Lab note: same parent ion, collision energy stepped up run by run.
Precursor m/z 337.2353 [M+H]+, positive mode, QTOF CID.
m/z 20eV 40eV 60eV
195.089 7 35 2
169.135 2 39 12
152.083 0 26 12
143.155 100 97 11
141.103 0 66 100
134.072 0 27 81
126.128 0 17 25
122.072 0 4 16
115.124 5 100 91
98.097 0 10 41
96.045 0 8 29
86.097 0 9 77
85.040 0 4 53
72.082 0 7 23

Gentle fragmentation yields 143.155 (C8H19N2+) as the main ion, while stronger fragmentation makes 141.103 (C7H13N2O+) the main ion.
fragments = 195.089 C8H11N4O2+, 169.135 C9H17N2O+, 152.083 C7H10N3O+, 143.155 C8H19N2+, 141.103 C7H13N2O+, 134.072 C7H8N3+, 126.128 C8H16N+, 122.072 C6H8N3+
formula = C16H28N6O2
smiles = CCN(CC)C1CCN(C(=O)NCc2nnc(C3CCCO3)[nH]2)C1
